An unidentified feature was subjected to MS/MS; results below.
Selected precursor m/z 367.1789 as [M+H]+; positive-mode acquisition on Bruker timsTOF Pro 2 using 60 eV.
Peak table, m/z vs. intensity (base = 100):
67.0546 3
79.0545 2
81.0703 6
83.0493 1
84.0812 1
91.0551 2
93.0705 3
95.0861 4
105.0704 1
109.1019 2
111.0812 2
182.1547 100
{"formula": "C19H27ClN2O3", "smiles": "C(C)(C(=O)Nc1cc(Cl)ccc1OC)N1CCC2(CCOCC2)CC1"}
